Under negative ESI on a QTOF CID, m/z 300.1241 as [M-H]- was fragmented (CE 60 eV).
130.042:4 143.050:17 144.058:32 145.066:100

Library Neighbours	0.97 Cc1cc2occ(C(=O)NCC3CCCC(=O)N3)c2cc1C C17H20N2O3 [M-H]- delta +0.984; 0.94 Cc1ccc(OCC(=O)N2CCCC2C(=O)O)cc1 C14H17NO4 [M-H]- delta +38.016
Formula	C17H19NO4
Fragments	145.066 C10H9O-; 144.058 C10H8O-; 143.050 C10H7O-; 130.042 C9H6O-
Smiles	Cc1cc2cc(C(=O)N3CCCC(C(=O)O)C3)oc2cc1C
